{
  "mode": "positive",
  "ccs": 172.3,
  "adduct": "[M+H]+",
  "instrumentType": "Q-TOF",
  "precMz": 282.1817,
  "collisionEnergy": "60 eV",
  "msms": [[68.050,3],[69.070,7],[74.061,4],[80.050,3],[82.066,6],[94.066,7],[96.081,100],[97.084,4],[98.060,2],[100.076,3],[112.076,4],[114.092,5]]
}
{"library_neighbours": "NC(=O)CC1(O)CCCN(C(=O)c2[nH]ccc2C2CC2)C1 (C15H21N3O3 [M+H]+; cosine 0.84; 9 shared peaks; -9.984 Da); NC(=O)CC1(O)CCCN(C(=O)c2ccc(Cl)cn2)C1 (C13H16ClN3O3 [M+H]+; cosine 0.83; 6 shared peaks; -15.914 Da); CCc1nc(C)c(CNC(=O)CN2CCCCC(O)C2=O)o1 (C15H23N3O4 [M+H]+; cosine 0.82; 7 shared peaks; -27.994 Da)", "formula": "C14H23N3O3", "smiles": "C(COC1CCC1)N1CC(O)C(Oc2cnn(C)c2)C1"}
